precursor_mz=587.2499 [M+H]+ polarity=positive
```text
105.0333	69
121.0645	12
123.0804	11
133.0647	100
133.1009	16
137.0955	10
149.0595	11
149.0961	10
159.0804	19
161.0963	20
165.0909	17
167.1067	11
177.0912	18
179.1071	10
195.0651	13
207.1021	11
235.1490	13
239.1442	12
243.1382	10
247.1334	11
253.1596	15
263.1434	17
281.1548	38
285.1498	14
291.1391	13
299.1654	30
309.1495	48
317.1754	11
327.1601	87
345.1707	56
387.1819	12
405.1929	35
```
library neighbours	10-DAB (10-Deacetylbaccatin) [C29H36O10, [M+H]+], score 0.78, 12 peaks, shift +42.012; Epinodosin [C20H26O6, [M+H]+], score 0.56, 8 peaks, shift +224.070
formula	C31H38O11
fragments	345.1707 C20H25O5+; 327.1601 C20H23O4+; 309.1495 C20H21O3+; 133.0647 C9H9O+; 105.0333 C7H5O+
instrument	Orbitrap ID-X
collision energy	NCE 15%
